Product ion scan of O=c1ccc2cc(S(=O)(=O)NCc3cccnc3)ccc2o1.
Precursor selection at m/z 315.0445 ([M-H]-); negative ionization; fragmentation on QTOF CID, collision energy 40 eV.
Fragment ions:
strong (>30%): 145.0300 [C9H5O2-]
medium (5-30%): 144.0457 163.9942 [C8H4O2S-] 208.9912 [C9H5O4S-]
weak (<5%): 63.9634 [O2S-] 64.9703 [HO2S-] 78.0351 [C5H4N-] 191.9884 [C9H4O3S-]
Ion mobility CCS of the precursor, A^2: 170.9
